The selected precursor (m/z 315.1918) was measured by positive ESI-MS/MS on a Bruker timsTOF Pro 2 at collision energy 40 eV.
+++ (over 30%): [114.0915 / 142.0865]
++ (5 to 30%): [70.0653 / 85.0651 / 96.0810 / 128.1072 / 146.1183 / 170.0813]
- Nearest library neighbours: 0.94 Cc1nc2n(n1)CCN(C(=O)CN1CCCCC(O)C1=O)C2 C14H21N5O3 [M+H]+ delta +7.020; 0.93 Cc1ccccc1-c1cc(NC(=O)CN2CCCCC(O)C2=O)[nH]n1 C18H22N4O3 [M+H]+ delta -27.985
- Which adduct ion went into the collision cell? [M+H]+
- Elemental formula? C15H26N2O5
- Substructures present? amide; lactam; alcohol; methoxy; piperidine
- Exam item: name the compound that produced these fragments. 3-hydroxy-1-{2-[4-hydroxy-4-(methoxymethyl)piperidin-1-yl]-2-oxoethyl}azepan-2-one
- Top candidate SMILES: COCC1(O)CCN(C(=O)CN2CCCCC(O)C2=O)CC1
